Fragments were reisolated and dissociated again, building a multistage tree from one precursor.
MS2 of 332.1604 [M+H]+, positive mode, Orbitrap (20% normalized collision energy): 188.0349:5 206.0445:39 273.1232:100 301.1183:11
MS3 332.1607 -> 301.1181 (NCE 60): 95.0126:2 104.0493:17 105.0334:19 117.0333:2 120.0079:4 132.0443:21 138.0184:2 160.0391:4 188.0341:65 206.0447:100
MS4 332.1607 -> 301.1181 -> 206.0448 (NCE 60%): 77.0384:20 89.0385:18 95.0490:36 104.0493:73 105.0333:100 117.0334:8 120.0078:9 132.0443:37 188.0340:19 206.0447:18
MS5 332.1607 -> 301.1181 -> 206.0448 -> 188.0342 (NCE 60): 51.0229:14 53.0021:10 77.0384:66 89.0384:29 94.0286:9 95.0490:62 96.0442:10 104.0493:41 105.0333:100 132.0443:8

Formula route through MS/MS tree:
C17H22N3O4+ -(CH5N)-> C16H17N2O4+
1. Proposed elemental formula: C17H21N3O4
2. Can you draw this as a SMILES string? CNC(=O)C(CC(C)C)NC(=O)c1ccc(-c2ccco2)[nH]c1=O
